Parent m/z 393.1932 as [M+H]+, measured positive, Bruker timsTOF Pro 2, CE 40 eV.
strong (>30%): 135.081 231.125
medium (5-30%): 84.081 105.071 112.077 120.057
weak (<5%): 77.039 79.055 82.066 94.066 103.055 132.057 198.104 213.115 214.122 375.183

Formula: C22H24N4O3
Smiles: COc1cccc(C(C)C(=O)N2CCC(c3nc(-c4ccccn4)no3)CC2)c1
Name: 2-(3-methoxyphenyl)-1-{4-[3-(pyridin-2-yl)-1,2,4-oxadiazol-5-yl]piperidin-1-yl}propan-1-one
